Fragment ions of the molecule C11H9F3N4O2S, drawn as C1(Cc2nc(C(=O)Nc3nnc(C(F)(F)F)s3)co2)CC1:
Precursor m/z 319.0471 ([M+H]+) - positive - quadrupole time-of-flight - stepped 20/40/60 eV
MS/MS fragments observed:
mz_values = [94.066,122.060,150.056,168.066,237.006,319.048]
intensity_values = [6,8,100,4,12,63]
label = ["","C7H8NO+","C8H8NO2+","","C6H4F3N4OS+","C11H10F3N4O2S+"]
Collision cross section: 167.1
